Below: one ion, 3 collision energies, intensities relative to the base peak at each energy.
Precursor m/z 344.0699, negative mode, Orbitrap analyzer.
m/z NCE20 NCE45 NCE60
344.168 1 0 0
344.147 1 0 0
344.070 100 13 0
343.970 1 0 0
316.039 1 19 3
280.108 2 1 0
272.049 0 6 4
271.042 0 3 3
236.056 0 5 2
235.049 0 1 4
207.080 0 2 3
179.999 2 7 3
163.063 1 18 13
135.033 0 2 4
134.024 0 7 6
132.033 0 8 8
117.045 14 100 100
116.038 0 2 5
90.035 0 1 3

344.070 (C16H14N3O4S-) rules the low-energy spectrum, and 117.045 (C7H5N2-) rules the high-energy one.
ADDUCT: [M-H]-
FRAGMENTS: 316.039 C14H10N3O4S-, 163.063 C9H9NO2-, 117.045 C7H5N2-
FORMULA: C16H15N3O4S
SMILES: CCOC(=O)c1ccc(NS(=O)(=O)c2c[nH]c3ncccc23)cc1
